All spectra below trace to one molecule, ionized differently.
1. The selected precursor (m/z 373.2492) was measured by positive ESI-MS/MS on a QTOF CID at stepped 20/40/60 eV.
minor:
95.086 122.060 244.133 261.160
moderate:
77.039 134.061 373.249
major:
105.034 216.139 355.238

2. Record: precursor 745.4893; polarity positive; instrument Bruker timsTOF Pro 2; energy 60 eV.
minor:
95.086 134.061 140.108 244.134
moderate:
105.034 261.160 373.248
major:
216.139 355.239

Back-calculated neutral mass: 372.2419 from 373.2492 as [M+H]+, 372.2410 from 745.4893 as [2M+H]+.
Formula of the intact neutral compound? C22H32N2O3
MS2 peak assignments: from the [M+H]+ precursor, 355.238 C22H31N2O2+; 216.139 C14H18NO+; 134.061 C8H8NO+; 105.034 C7H5O+; 77.039 C6H5+
Top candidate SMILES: CCC1(C(=O)NCC2CCCCC2O)CCN(C(=O)c2ccccc2)CC1
Identity: 1-benzoyl-4-ethyl-N-[(2-hydroxycyclohexyl)methyl]piperidine-4-carboxamide
